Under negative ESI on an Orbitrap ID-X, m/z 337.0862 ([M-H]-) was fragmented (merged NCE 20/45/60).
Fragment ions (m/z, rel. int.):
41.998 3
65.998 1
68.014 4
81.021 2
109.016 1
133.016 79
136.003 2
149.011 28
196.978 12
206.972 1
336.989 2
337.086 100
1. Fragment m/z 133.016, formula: C7H3NO2-
2. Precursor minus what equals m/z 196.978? C8H14NO
3. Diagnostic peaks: 41.998 = cyanate
4. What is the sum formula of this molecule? C15H18N2O5S
5. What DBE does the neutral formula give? 8
6. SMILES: o1c(=O)[nH]c2ccc(S(=O)(=O)N3CCOC4(CCCC4)C3)cc12
